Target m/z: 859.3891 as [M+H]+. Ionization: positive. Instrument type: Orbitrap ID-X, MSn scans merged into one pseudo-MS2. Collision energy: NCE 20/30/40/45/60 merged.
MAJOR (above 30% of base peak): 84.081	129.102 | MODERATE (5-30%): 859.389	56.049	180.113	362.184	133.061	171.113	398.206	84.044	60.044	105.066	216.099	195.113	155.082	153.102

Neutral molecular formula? C33H54N12O15. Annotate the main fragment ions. 180.113 C9H14N3O+, 133.061 C4H9N2O3+, 129.102 C6H13N2O+, 84.081 C5H10N+, 56.049 C3H6N+. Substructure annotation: carboxylic acid, amide, lactam, alcohol, primary amine. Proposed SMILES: CC(NC(=O)C1CCC(=O)N1)C(=O)NC(CCCCN)C(=O)NC(CO)C(=O)NC(CCC(N)=O)C(=O)NCC(=O)NCC(=O)NC(CO)C(=O)NC(CC(N)=O)C(=O)O. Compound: Nonathymulin.
